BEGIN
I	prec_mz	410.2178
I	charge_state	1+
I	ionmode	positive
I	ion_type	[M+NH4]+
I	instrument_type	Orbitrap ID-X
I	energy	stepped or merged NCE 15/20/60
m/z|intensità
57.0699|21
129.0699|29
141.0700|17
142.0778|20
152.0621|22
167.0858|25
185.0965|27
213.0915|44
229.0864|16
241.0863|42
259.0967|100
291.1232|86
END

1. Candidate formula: C21H28O7
2. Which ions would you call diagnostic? 57.0699 = butyl cation
3. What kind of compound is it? Lipids and lipid-like molecules > Prenol lipids > Terpene lactones
4. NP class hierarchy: Terpenoids; Sesquiterpenoids
5. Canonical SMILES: C=C1C(=O)OC2C=C(CO)CCC=C(C=O)C(OC)C(OC(=O)C(C)CC)C12
6. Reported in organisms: Lecocarpus lecocarpoides, Acanthospermum hispidum
